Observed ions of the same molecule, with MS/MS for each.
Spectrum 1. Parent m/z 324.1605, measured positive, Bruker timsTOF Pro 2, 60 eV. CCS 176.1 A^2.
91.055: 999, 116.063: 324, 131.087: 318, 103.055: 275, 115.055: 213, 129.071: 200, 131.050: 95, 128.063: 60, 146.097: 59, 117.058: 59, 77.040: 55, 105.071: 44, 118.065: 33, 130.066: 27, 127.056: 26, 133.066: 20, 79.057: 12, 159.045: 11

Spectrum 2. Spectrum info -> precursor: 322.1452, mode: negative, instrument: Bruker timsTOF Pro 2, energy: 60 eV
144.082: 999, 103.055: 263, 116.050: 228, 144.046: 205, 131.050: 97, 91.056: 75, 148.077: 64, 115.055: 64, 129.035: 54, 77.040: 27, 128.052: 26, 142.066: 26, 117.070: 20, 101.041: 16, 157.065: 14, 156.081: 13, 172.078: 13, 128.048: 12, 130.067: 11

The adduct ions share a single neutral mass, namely 323.1532 from 324.1605 as [M+H]+, 323.1525 from 322.1452 as [M-H]-.
Question: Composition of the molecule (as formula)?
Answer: C20H21NO3
Question: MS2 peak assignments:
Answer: from the [M+H]+ precursor, 131.087 C10H11+, 116.063 C9H8+, 115.055 C9H7+, 103.055 C8H7+, 91.055 C7H7+
Question: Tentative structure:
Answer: CCC1c2ccccc2CN1C(=O)CCc1ccccc1C(=O)O
Question: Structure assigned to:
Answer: 2-[3-(1-ethyl-2,3-dihydro-1H-isoindol-2-yl)-3-oxopropyl]benzoic acid
